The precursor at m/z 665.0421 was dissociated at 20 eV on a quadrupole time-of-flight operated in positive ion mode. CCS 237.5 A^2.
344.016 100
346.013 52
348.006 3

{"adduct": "[2M+Na]+", "formula": "C12H16ClNO3S2"}
